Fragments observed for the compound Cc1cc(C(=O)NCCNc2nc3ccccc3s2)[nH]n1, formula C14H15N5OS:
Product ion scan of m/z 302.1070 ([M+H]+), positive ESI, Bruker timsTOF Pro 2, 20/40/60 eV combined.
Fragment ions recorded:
mz_array: [302.107, 284.097, 194.074, 177.049, 152.082, 151.033, 150.038, 136.022, 109.040, 108.056]
intensity_array: [49, 34, 3, 24, 100, 10, 6, 4, 67, 88]
CCS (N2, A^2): 169.8
